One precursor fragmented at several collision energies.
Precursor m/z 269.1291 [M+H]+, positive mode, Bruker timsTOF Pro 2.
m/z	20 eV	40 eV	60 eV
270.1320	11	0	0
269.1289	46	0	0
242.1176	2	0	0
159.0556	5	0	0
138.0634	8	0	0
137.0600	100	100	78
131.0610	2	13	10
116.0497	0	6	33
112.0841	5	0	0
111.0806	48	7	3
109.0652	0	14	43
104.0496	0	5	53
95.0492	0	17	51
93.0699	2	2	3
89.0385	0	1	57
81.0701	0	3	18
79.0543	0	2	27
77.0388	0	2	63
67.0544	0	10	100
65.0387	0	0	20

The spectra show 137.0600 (C8H9O2+) as the strongest signal at low energy, with 67.0544 (C5H7+) taking its place at high energy.
{"fragments": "137.0600 C8H9O2+; 131.0610 C8H7N2+; 116.0497 C8H6N+; 111.0806 C7H11O+; 109.0652 C7H9O+; 104.0496 C7H6N+; 95.0492 C6H7O+; 89.0385 C7H5+", "formula": "C16H16N2O2", "smiles": "Cc1oc(C)c(C(=O)Nc2ccc(CC#N)cc2)c1C"}
